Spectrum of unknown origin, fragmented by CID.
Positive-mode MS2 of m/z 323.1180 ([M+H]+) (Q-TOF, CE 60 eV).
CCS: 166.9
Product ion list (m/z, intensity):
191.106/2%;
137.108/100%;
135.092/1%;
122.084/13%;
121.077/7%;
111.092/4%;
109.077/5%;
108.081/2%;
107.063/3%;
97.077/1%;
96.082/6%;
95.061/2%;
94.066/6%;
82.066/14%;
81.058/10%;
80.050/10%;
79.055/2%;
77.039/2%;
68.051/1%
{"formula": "C14H18N4O3S", "groups": "carboxylic acid, amide, pyrazole, thiazole", "smiles": "Cc1nn(C)c(C)c1C(C)C(=O)NCc1nc(C(=O)O)cs1"}
